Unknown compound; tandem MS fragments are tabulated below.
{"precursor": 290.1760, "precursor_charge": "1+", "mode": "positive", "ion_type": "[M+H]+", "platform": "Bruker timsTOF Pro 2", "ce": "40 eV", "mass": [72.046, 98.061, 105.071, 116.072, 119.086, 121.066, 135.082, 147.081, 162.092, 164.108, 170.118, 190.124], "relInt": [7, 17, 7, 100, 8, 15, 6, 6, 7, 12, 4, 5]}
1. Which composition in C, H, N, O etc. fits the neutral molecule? C17H23NO3
2. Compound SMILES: Cc1ccc2c(c1)CN(C(=O)C(C)OCC1CC1)CCO2
